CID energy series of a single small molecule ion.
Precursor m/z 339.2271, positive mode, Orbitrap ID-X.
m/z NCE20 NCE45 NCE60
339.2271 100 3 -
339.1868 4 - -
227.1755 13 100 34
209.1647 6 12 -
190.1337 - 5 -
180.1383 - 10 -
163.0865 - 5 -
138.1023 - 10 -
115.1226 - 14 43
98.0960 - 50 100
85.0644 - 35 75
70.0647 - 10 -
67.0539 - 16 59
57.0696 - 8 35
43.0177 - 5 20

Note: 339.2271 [C18H31N2O4+] is the top peak at low CE, replaced by 98.0960 [C6H12N+] once the energy is high.
Question: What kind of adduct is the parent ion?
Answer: [M+H]+
Question: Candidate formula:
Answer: C18H30N2O4
Question: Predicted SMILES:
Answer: CC1(CNC(=O)C2CCCOC2)CCN(C(=O)C2CCCOC2)C1
